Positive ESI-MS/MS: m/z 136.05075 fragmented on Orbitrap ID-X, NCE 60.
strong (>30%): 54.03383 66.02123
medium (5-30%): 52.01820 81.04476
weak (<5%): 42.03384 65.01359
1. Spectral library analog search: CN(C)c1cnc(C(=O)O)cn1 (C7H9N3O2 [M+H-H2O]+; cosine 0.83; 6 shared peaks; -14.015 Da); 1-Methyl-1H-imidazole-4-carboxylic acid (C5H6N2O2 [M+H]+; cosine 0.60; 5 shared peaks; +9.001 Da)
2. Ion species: [M+H-H2O]+
3. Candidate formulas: C6H7N3O2 (+1.4 ppm)
4. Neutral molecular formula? C6H7N3O2
5. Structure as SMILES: CNc1cnc(C(=O)O)cn1
